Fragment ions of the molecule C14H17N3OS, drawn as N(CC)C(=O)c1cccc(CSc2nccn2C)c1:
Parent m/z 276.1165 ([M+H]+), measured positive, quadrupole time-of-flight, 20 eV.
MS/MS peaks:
HIGH (>30%): 119.0493	162.0916	231.0589	276.1169 | MID (5-30%): 258.1063
CCS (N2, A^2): 158.9
